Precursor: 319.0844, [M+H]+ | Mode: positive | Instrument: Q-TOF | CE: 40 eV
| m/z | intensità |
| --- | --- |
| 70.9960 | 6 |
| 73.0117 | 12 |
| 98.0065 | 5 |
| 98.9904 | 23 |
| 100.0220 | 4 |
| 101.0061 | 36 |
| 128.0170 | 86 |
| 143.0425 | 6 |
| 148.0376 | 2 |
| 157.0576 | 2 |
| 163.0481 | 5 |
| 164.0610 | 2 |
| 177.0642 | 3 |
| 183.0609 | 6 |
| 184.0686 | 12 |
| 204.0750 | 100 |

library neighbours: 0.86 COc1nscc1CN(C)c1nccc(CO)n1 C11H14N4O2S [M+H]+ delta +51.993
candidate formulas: C14H17ClF2N2S (+0.7 ppm), C8H19ClN4O5S (+2.1 ppm), C12H13F3N4OS (+2.9 ppm), C11H18ClF3N2OS (-2.9 ppm), C16H18Cl2F2 (+5.5 ppm); 76 CHNOPSFCl formulas within 10 ppm
formula: C12H13F3N4OS
groups: methoxy, pyrimidine, trifluoromethyl
name: N-[(3-methoxy-1,2-thiazol-4-yl)methyl]-N,4-dimethyl-6-(trifluoromethyl)pyrimidin-2-amine
smiles: COc1nscc1CN(C)c1nc(C)cc(C(F)(F)F)n1
